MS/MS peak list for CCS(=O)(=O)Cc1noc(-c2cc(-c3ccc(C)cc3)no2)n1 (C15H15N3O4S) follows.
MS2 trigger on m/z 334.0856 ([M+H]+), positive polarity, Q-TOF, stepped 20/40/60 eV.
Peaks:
large, 30-100%: m/z 91.055, 130.066, 158.061
medium, 5-30%: m/z 103.055, 118.066, 241.085, 334.086
small, 0-5%: m/z 65.039, 77.039, 177.033
Collision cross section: 180.4
